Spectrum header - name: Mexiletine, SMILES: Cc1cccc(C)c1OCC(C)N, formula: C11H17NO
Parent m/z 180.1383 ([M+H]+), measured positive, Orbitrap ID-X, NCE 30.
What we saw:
- peak 41.0385 I=4.0 "C3H5+"
- peak 58.0649 I=100.0 "C3H8N+"
- peak 105.0696 I=15.7 "C8H9+"
- peak 121.0645 I=9.5 "C8H9O+"
- peak 123.0802 I=2.6 "C8H11O+"
- peak 135.0802 I=2.4 "C9H11O+"
